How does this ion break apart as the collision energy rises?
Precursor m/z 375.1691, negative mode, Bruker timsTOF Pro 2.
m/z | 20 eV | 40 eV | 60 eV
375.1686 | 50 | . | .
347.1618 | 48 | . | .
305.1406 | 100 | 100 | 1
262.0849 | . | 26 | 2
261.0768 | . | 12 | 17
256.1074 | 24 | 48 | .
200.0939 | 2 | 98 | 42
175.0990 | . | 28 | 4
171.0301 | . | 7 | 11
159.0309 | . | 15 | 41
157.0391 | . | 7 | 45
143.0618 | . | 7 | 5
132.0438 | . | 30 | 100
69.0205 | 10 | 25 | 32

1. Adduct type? [M-H]-
2. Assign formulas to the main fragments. 305.1406 C18H17N4O-; 261.0768 C15H9N4O-; 200.0939 C10H10N5-; 175.0990 C9H11N4-; 159.0309 C7H3N4O-; 69.0205 CHN4-
3. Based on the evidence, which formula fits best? C19H20N8O
4. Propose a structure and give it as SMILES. CC(C)n1ncc2cc(NC(=O)C(Cc3ccccc3)n3cnnn3)cnc21
